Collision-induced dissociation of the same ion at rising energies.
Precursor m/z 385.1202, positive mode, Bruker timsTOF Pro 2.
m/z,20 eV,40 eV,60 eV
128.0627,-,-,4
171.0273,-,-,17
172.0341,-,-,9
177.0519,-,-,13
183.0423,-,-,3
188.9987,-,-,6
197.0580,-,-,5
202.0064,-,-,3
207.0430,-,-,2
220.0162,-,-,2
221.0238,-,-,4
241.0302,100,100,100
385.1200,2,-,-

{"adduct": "[M+H]+", "fragments": "241.0302 C12H8F3S+", "formula": "C18H19F3N2O2S", "name": "N-methyl-4-({5-[4-(trifluoromethyl)phenyl]thiophen-2-yl}methyl)morpholine-2-carboxamide", "smiles": "CNC(=O)C1CN(Cc2ccc(-c3ccc(C(F)(F)F)cc3)s2)CCO1"}
